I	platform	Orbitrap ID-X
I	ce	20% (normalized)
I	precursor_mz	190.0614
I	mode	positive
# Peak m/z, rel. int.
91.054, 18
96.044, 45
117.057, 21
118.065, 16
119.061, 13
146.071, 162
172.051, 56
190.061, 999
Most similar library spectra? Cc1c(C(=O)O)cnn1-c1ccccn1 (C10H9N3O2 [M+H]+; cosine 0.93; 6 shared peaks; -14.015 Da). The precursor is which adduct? [M+H]+. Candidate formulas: C9H7N3O2 (+1.6 ppm), C4H10F3N3S (-3.3 ppm), C6H8FN3O3 (-4.5 ppm), C6H11ClF3N (+4.8 ppm). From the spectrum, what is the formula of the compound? C9H7N3O2. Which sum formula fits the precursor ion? C9H8N3O2+. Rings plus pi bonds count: 8. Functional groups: carboxylic acid, pyridine, pyrazole. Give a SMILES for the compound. O=C(O)c1cnn(-c2ccccn2)c1.
